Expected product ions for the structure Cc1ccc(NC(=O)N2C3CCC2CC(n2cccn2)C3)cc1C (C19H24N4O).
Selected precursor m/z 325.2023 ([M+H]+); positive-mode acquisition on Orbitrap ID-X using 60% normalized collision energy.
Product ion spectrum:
67.0541 12
68.0494 8
69.0446 58
77.0383 4
91.0542 64
93.0698 100
95.0491 13
95.0603 4
105.0447 4
110.0964 32
120.0807 2
136.0764 2
176.0935 2
204.1139 21
